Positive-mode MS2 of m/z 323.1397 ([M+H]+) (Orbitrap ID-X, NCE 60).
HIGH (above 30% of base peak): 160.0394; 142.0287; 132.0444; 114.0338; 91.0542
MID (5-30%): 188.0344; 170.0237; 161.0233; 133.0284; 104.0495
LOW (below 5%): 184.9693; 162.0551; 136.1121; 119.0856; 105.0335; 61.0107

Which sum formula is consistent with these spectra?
C19H18N2O3
SMILES:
N#CC(=Cc1ccc(O)c(O)c1)C(=O)NCCCc1ccccc1
What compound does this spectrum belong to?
TYRPHOSTIN AG 555
